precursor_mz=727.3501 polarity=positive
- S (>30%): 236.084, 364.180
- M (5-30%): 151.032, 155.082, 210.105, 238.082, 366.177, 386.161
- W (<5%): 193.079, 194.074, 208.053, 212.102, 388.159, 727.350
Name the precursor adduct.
[2M+H]+
Give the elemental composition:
C19H26ClN3O2
Structural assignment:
CN1CC(CNC(=O)N2CCC(C)(c3cccc(Cl)c3)CC2)CC1=O
MS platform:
Bruker timsTOF Pro 2
Energy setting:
stepped 20/40/60 eV
CCS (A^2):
257.8
